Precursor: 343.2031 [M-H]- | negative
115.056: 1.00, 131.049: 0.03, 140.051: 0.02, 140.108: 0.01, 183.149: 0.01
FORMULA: C20H28N2O3
PRECURSOR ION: C20H27N2O3-
SMILES: O=C(CC1CCCCC1)NCCNC(=O)C1(O)Cc2ccccc2C1
NAME: 2-cyclohexyl-N-{2-[(2-hydroxy-2,3-dihydro-1H-inden-2-yl)formamido]ethyl}acetamide
INSTRUMENT: Bruker timsTOF Pro 2
COLLISION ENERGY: 60 eV
CCS: 190.0
